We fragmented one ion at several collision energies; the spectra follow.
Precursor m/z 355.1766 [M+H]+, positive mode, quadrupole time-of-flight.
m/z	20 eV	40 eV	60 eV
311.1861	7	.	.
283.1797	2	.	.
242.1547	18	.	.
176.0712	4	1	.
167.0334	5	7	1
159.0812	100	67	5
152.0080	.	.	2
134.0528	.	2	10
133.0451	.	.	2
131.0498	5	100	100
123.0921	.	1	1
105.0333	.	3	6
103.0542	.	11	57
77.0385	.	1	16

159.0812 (C11H11O+) is most intense at low collision energy but is overtaken by 131.0498 (C9H7O+) at high collision energy.
- Top-ranked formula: C19H22N4O3
- Please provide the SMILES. O=C(O)c1cn(C2CCN(C(=O)c3ccc(C4CCC4)cc3)CC2)nn1
